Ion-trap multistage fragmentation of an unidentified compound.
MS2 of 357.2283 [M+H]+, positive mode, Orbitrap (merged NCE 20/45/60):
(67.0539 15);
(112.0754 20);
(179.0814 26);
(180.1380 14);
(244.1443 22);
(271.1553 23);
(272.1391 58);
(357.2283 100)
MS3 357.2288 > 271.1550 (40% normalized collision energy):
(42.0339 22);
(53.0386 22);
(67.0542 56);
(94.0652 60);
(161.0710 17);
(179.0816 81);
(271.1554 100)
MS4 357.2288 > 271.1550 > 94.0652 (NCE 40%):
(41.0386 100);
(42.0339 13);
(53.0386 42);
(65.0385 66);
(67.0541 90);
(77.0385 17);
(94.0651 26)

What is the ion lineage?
C20H29N4O2+ -(C5H10O)-> C15H19N4O+ -(C9H11N3O)-> C6H8N+
Q: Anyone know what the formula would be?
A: C20H28N4O2
Q: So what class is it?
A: Organoheterocyclic compounds / Furo2,3-dpyrimidines
Q: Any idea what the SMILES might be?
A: Cc1nc(N2CCCC(C(=O)NC3CCCC3)C2)c2c(C)c(C)oc2n1
Q: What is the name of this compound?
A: N-CYCLOPENTYL-1-{2,5,6-TRIMETHYLFURO[2,3-D]PYRIMIDIN-4-YL}PIPERIDINE-3-CARBOXAMIDE
